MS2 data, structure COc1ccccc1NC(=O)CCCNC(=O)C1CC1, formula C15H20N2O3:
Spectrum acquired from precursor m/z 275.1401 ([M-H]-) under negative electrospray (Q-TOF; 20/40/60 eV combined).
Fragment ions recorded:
84.0454 4
107.0382 100
122.0612 35
124.0772 20
134.0250 6
152.0721 35
275.1401 3
CCS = 167.0
